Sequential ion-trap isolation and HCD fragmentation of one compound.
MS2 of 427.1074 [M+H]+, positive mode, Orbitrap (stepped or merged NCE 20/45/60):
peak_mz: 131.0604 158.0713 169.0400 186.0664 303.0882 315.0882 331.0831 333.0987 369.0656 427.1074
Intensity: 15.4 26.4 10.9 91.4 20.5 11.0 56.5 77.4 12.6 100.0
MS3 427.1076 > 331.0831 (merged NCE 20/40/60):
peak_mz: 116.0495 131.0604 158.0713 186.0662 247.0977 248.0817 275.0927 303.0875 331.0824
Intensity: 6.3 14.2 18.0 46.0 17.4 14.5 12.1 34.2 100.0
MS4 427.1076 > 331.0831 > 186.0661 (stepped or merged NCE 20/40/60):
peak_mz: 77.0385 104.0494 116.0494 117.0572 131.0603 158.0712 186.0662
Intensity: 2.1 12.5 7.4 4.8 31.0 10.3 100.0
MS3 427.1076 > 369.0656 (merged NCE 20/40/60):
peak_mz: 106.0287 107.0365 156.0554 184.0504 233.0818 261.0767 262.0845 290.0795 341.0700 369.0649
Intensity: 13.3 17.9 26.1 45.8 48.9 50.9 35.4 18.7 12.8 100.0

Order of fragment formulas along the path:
C20H19N4O5S+ -(C2H8O2S)-> C18H11N4O3+
C20H19N4O5S+ -(C3H6O)-> C17H13N4O4S+
FORMULA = C20H18N4O5S
SMILES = COc1cccc(-c2nc3c(c(S(C)(=O)=O)nn3-c3ccccc3)c(=O)[nH]2)c1OC
